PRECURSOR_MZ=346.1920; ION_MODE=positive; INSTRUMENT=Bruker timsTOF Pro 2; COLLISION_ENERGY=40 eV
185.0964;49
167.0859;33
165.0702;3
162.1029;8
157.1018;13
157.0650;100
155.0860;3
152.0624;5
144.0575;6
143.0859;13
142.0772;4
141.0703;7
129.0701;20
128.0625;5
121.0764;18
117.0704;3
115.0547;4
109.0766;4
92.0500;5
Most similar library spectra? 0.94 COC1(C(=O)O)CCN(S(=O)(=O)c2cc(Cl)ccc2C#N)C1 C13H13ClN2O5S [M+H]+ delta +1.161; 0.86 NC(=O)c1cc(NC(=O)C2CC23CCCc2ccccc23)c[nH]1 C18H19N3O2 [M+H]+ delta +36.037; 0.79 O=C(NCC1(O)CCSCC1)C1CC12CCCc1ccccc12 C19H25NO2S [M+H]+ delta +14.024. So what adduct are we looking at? [M+H]+. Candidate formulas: C14H25ClFN7 (+0.9 ppm), C22H23N3O (+1.8 ppm), C15H20FN9 (+6.2 ppm), C19H27N3OS (-8.0 ppm); 36 CHNOPSFCl formulas within 10 ppm. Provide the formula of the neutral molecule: C22H23N3O. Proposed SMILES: N#CCCN(Cc1ccccn1)C(=O)C1CC12CCCc1ccccc12.
